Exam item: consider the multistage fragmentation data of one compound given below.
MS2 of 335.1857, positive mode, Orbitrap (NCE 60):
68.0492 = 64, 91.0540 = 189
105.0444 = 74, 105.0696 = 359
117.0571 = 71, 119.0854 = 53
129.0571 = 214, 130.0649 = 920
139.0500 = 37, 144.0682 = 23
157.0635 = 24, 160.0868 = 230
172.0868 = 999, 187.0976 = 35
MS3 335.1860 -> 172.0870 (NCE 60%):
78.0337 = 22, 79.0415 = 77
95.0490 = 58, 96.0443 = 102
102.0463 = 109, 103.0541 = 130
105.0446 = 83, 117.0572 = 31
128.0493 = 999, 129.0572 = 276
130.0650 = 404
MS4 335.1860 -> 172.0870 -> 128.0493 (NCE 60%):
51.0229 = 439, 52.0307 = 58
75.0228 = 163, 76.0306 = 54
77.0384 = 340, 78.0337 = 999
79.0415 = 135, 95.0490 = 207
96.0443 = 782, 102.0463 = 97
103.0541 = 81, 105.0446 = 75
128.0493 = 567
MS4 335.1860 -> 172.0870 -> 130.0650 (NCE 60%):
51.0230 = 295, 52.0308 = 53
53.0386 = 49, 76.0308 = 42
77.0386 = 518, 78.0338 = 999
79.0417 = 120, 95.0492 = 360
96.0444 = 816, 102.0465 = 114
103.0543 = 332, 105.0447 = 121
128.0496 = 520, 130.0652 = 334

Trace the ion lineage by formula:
C20H23N4O+ -(C10H13NO)-> C10H10N3+ -(CH4N2)-> C9H6N+
C20H23N4O+ -(C10H13NO)-> C10H10N3+ -(CH2N2)-> C9H8N+
{"adduct": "[M+H]+", "formula": "C20H22N4O", "smiles": "CCC(C(=O)NCc1cc(-c2ccccn2)nn1C)c1ccccc1"}
